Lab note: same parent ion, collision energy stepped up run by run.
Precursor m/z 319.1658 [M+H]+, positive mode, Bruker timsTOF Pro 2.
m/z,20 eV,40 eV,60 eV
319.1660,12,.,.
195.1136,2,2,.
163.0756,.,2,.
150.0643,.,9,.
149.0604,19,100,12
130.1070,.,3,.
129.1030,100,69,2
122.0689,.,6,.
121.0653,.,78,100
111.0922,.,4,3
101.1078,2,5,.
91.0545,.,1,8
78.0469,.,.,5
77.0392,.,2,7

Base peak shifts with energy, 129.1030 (C6H13N2O+) first, then 121.0653 (C8H9O+) at the top of the ramp.
FRAGMENTS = 149.0604 C9H9O2+, 129.1030 C6H13N2O+, 121.0653 C8H9O+
FORMULA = C17H22N2O4
SMILES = COc1ccc2c(c1)OCC2CC(=O)N(C)C1CCN(C)C1=O
